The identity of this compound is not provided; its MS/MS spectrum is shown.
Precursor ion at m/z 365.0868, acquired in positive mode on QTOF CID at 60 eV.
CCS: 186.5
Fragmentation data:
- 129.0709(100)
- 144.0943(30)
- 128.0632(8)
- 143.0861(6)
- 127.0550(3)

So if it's [M+H]+, the molecule itself is 365.0868 - 1.0073 = 364.0795 Da.
The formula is C17H21BrN2O2 (+2.4 ppm, RDBE 8).
Can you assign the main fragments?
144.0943 C11H12+, loss of C6H10BrN2O2
143.0861 C11H11+, loss of C6H11BrN2O2
129.0709 C10H9+, loss of C7H13BrN2O2
128.0632 C10H8+, loss of C7H14BrN2O2
Parts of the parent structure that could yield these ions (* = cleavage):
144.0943 *c1cccc2c1CC(C)(C)C2*
143.0861 *c1cccc2c1CC(C)(C)C2*
Answer: C17H21BrN2O2, CC1(C)Cc2c(Br)cccc2C1NC(=O)C1CCC(=O)NC1
